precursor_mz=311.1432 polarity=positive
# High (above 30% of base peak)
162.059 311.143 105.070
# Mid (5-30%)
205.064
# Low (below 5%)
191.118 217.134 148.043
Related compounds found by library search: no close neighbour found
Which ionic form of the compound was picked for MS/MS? [M+H]+
Possible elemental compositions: C15H20ClFN4 (-0.4 ppm), C15H22N2O3S (+2.6 ppm), C16H15FN6 (+5.5 ppm), C14H25Cl2FN2 (-6.3 ppm); 36 CHNOPSFCl formulas within 10 ppm
Which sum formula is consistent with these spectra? C15H22N2O3S
Can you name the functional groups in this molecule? amide, sulfone, tertiary amine, benzene ring
What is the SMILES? CCS(=O)(=O)C1CN(CC(=O)NCc2cccc(C)c2)C1
Proper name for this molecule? 2-[3-(ethanesulfonyl)azetidin-1-yl]-N-[(3-methylphenyl)methyl]acetamide
Instrument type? Bruker timsTOF Pro 2
Energy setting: 20 eV
CCS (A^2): 182.6
